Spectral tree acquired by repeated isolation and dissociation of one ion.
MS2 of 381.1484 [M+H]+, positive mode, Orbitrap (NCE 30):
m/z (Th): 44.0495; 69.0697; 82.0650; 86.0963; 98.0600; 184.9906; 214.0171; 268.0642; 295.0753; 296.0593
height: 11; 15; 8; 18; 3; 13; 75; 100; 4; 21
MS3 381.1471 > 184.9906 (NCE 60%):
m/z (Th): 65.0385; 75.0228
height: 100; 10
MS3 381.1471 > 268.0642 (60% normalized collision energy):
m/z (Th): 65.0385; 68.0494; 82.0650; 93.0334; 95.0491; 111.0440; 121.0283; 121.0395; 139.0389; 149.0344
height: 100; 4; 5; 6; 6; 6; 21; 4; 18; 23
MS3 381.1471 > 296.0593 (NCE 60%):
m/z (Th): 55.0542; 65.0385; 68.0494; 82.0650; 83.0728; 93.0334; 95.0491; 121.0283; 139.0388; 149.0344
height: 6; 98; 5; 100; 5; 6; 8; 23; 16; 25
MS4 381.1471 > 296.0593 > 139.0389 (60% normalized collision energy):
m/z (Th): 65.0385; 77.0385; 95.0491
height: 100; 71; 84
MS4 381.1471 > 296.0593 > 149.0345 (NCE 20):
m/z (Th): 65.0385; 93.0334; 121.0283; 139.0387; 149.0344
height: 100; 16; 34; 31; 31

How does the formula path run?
C18H25N2O5S+ -(C11H20N2O)-> C7H5O4S+
C18H25N2O5S+ -(C6H11NO)-> C12H14NO4S+
C18H25N2O5S+ -(C5H11N)-> C13H14NO5S+
1. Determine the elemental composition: C18H24N2O5S
2. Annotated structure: C=CCC(C)NC(=O)C1CCN(S(=O)(=O)c2ccc(C(=O)O)cc2)CC1
